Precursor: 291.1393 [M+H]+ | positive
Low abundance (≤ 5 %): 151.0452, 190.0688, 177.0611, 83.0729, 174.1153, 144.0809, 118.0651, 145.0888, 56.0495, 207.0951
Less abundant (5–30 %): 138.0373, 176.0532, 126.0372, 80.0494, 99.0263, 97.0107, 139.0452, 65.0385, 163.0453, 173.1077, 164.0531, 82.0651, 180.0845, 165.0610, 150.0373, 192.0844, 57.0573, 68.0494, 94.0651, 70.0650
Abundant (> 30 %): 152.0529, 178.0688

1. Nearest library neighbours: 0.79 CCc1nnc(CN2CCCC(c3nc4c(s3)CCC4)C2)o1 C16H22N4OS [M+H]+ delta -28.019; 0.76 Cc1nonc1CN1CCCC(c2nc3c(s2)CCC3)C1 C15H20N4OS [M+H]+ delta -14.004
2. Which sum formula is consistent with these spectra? C13H18N6S
3. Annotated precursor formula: C13H19N6S+
4. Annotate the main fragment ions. 178.0688 C10H12NS+, 152.0529 C8H10NS+, 138.0373 C7H8NS+
5. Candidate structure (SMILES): Cn1nnnc1N1CCCC(c2nc3c(s2)CCC3)C1
6. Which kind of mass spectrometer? Orbitrap ID-X
7. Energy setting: 60% (normalized)
